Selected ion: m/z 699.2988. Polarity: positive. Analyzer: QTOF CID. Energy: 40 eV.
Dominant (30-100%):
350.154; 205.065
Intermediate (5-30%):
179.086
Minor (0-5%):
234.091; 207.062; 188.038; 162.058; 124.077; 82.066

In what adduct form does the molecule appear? [2M+H]+
What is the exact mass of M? 349.1460
Calculated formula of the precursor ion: C34H47N6O6S2+
Note: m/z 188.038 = C7H10NO3S+
Identify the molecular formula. C17H23N3O3S
Tentative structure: C1c2ccccc2C2C1C2NC(=O)N1CCC(CS(N)(=O)=O)CC1
